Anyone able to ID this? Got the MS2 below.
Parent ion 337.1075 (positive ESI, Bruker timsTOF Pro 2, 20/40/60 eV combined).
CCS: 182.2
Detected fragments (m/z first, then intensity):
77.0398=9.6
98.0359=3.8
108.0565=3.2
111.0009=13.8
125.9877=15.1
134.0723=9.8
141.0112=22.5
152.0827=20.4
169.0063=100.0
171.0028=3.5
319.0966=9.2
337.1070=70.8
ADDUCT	[M+H]+
NEUTRAL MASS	336.0989
PRECURSOR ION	C15H18ClN4O3+
FRAGMENTS	169.0063 C8H6ClO2+, 152.0827 C7H10N3O+, 141.0112 C7H6ClO+, 111.0009 C6H4Cl+, 77.0398 C6H5+
FORMULA	C15H17ClN4O3
SMILES	COc1cc(C(=O)NCC2CCC(c3ncn[nH]3)O2)ccc1Cl
